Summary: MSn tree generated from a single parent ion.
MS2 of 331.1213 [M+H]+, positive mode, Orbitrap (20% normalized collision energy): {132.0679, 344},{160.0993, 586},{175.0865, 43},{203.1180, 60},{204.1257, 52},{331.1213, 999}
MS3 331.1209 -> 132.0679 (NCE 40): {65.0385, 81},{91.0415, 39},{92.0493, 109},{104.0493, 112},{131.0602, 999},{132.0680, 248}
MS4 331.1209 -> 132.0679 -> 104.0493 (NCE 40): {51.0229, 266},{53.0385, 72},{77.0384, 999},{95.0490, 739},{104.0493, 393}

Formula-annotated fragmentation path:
C18H20ClN2O2+ -(C10H12ClO2)-> C8H8N2+ -(CH2N)-> C7H6N+
Formula: C18H19ClN2O2
Smiles: CCOCCn1c(COc2ccc(Cl)cc2)nc2ccccc21
